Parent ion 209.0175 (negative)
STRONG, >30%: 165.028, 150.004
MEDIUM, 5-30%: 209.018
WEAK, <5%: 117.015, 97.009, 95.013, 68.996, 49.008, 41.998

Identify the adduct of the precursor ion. [M-H]-. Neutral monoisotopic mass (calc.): 210.0252. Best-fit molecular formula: C6H5F3N2O3. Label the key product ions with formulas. 165.028 C5H4F3N2O-; 150.004 C4HF3N2O-. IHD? 4. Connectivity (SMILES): OC(=O)CN1N=C(C(F)(F)F)CC1=O. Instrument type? Orbitrap ID-X. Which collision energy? NCE 20/30/60 merged.
